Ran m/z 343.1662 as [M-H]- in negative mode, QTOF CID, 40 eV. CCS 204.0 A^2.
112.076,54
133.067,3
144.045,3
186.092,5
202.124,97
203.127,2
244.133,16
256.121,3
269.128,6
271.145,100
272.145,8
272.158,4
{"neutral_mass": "344.1736", "candidate_formulas": "C19H24N2O4 (-0.4 ppm), C13H25N6O3P (+2.6 ppm), C11H29ClN6O2S (-7.7 ppm); 52 CHNOPSFCl formulas within 10 ppm", "formula": "C19H24N2O4", "smiles": "O=C(NC1(C(=O)O)CCC1)c1ccc(CNC(=O)C2CCCC2)cc1"}
